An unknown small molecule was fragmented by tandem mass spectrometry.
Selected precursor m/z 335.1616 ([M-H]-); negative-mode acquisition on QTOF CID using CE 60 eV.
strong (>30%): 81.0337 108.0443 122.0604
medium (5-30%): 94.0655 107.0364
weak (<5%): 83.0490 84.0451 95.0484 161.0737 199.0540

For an [M-H]- ion, the uncharged species has mass 335.1616 + 1.0073 = 336.1689 Da.
40 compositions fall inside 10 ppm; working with C17H24N2O5 (+1.1 ppm; RDBE 7).
Candidate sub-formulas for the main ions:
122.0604 C7H8NO-, loss of C10H15NO4
108.0443 C6H6NO-, loss of C11H17NO4
94.0655 C6H8N-, loss of C11H15NO5
84.0451 C4H6NO-, loss of C13H17NO4
83.0490 C5H7O-, loss of C12H16N2O4
81.0337 C5H5O-, loss of C12H18N2O4
Everything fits CCOC1CC(NC(=O)c2oc(C3CC3)nc2C)(C(=O)O)C1(C)C, a C17H24N2O5 molecule.
